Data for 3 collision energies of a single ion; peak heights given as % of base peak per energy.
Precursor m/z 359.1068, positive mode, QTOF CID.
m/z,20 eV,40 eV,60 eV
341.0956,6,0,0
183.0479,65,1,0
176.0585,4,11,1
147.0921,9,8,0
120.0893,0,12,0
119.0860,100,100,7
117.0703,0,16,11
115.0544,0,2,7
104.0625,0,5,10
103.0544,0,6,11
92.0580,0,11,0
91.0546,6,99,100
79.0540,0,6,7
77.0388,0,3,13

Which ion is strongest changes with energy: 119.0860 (C9H11+) at the low end, 91.0546 (C7H7+) at the high end.
{"adduct": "[M+H]+", "fragments": "183.0479 C9H11O2S+; 176.0585 C9H8N2O2+; 119.0860 C9H11+; 117.0703 C9H9+; 103.0544 C8H7+; 91.0546 C7H7+; 77.0388 C6H5+", "formula": "C18H18N2O4S", "smiles": "C1(=O)c2cccc(NS(=O)(=O)c3cccc(C(C)C)c3)c2C(=O)N1C"}
